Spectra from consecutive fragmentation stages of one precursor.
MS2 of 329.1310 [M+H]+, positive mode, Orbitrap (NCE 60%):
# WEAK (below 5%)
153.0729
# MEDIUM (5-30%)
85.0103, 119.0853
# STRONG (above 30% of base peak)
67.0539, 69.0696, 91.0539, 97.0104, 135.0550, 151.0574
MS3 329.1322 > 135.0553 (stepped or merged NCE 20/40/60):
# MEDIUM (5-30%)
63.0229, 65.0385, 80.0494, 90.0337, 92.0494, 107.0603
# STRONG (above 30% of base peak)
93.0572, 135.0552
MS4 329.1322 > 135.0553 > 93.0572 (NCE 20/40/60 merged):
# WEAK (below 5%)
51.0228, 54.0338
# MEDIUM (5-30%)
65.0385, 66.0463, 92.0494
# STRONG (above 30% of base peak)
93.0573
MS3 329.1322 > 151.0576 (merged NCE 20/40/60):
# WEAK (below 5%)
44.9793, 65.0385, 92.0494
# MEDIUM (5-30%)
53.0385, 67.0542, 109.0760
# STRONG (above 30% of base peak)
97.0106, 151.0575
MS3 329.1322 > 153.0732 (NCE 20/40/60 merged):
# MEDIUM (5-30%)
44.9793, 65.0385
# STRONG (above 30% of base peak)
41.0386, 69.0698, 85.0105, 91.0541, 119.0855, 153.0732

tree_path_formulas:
C18H21N2O2S+ -(C11H14OS)-> C7H7N2O+ -(CNO)-> C6H7N+
C18H21N2O2S+ -(C9H10N2O2)-> C9H11S+
C18H21N2O2S+ -(C9H8N2O2)-> C9H13S+
- What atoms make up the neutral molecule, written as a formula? C18H20N2O2S
- Compound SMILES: c1ccsc1C1(C(=O)Nc2cccc(NC(C)=O)c2)CCCC1
